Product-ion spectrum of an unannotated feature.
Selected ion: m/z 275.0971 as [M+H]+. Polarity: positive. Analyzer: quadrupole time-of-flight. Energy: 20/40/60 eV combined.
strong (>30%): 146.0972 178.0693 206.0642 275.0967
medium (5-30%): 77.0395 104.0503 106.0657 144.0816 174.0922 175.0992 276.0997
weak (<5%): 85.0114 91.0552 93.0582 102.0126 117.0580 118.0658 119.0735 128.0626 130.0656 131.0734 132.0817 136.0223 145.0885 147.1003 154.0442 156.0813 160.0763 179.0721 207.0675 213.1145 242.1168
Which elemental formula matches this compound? C13H14N4OS. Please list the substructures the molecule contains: lactam; thioether; benzene ring. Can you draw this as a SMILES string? C1(=O)C(Sc2nnc[nH]2)CCCN1c1ccccc1.
